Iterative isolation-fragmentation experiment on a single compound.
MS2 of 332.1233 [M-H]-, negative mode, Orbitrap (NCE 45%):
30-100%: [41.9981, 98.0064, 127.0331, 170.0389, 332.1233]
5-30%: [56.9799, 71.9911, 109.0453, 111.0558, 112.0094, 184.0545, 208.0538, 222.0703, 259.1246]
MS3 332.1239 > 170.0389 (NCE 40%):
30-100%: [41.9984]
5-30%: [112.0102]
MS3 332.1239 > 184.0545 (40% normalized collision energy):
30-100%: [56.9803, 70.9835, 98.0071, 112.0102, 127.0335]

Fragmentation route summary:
C17H19FN3OS- -(C11H11F)-> C6H8N3OS-
C17H19FN3OS- -(C10H9F)-> C7H10N3OS-
1. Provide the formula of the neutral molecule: C17H20FN3OS
2. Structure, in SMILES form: CNc1snc(C)c1C(=O)N1CCC(Cc2ccc(F)cc2)C1
3. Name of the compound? 4-{3-[(4-fluorophenyl)methyl]pyrrolidine-1-carbonyl}-N,3-dimethyl-1,2-thiazol-5-amine
